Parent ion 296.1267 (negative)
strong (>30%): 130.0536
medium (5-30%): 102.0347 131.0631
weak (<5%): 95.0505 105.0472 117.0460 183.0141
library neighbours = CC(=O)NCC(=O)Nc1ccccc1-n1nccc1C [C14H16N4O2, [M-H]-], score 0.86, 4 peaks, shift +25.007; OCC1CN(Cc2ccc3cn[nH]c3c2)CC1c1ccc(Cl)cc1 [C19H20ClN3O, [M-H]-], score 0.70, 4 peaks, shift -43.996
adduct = [M-H]-
candidate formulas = C11H24NO6P (-0.5 ppm), C14H15N7O (+0.6 ppm), C11H16FN7O2 (-3.3 ppm), C16H21F2NS (-7.7 ppm), C14H20FN3OS (+9.6 ppm); 27 CHNOPSFCl formulas within 10 ppm
formula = C14H15N7O
rdbe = 11
smiles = Cc1cc(NC(=O)Cc2ccc(-n3cnnn3)cc2)n(C)n1
name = N-(1,3-dimethyl-1H-pyrazol-5-yl)-2-[4-(1H-1,2,3,4-tetrazol-1-yl)phenyl]acetamide
instrument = Bruker timsTOF Pro 2
collision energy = 60 eV
ccs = 177.9
